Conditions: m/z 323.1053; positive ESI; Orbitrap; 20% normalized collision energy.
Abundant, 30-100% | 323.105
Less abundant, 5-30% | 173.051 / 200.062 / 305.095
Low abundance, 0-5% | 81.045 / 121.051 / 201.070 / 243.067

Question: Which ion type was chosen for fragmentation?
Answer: [M+H]+
Question: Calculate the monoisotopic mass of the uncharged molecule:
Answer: 322.0978
Question: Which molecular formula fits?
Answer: C16H11FN6O
Question: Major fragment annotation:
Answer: 305.095 C16H10FN6+, 243.067 C12H8FN4O+, 200.062 C11H7FN3+
Question: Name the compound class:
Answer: Organoheterocyclic compounds > Diazanaphthalenes > Benzodiazines
Question: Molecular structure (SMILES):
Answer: O=C(NNc1nc2cc(F)ccc2n2cccc12)c1cnccn1
